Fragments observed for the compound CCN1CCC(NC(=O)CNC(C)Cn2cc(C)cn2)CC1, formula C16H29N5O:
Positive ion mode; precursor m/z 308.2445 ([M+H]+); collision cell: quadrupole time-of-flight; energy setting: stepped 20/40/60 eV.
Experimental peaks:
70.0652:91[C4H8N+] 84.0809:77[C5H10N+] 110.0965:108[C7H12N+] 112.1124:529[C7H14N+] 123.0918:77[C7H11N2+] 152.1186:251[C8H14N3+] 226.1917:126[C12H24N3O+] 308.2447:999[C16H30N5O+]
